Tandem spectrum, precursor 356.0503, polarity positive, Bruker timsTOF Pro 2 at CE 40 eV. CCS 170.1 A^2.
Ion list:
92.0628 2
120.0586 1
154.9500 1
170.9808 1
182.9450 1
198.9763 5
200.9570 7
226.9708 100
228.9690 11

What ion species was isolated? [M+H]+. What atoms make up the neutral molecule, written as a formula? C15H18BrNO4. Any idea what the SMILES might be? O=C(O)C1CCCN(Cc2cc3c(cc2Br)OCCO3)C1. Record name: 1-[(7-bromo-2,3-dihydro-1,4-benzodioxin-6-yl)methyl]piperidine-3-carboxylic acid.
